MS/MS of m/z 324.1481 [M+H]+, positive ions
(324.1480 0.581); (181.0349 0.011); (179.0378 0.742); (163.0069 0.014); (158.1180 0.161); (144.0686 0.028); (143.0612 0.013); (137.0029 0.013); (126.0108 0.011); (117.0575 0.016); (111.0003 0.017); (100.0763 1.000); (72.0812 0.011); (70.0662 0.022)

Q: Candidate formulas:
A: C9H21F4N5OS (+1.6 ppm), C16H22ClN3O2 (+2.4 ppm), C9H16F3N9O (-6.7 ppm), C10H22F4N3O2P (+7.0 ppm), C14H21ClF3N3 (+9.9 ppm); 35 CHNOPSFCl formulas within 10 ppm
Q: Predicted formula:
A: C16H22ClN3O2
Q: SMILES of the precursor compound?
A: COCCC1COCCN1Cc1nc2ccc(Cl)cc2n1C
Q: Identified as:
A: 6-chloro-2-{[3-(2-methoxyethyl)morpholin-4-yl]methyl}-1-methyl-1H-1,3-benzodiazole
Q: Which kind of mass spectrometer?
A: Bruker timsTOF Pro 2
Q: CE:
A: 20/40/60 eV combined
Q: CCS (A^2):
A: 172.5
